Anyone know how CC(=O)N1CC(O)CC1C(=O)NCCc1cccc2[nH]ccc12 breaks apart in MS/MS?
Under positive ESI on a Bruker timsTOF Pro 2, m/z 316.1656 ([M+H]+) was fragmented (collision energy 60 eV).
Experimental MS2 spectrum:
- Dominant [above 30% of base peak]: 68.0502 86.0605
- Intermediate [5-30%]: 144.0807
- Minor [below 5%]: 117.0700 143.0732
Ion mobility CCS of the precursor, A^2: 168.2
